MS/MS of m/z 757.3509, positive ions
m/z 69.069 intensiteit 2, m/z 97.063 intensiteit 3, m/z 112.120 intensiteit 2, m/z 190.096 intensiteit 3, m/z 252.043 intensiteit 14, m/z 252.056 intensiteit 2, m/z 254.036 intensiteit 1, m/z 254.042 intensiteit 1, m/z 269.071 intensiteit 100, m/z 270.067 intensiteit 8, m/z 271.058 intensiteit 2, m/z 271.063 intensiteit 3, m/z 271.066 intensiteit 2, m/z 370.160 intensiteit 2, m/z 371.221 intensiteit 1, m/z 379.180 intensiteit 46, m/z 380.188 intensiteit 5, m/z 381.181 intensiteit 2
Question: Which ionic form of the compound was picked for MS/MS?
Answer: [2M+H]+
Question: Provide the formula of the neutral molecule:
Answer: C18H26N4O3S
Question: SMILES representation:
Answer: Cn1ncnc1COc1ccc(S(=O)(=O)NC2CCCCCCC2)cc1
Question: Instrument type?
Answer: Bruker timsTOF Pro 2
Question: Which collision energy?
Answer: 40 eV
Question: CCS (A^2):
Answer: 280.3
